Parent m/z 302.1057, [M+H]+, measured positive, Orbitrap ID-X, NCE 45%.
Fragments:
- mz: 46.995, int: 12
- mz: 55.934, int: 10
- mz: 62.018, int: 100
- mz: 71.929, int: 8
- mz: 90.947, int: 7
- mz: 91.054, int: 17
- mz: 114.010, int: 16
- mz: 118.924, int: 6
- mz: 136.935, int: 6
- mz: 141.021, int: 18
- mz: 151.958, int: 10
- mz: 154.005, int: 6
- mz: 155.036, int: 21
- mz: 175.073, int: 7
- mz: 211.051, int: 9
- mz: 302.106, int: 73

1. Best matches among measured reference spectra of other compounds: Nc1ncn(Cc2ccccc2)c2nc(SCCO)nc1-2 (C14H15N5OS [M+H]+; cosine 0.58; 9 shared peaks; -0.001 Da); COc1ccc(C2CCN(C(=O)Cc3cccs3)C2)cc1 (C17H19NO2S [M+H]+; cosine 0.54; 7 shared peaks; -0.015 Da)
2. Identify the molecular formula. C16H16ClN3O
3. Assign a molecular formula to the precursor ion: C16H17ClN3O+
